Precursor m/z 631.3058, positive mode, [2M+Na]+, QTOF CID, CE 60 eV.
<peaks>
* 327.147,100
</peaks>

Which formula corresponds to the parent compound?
C20H20N2O
What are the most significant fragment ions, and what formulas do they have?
327.147 C20H20N2NaO+
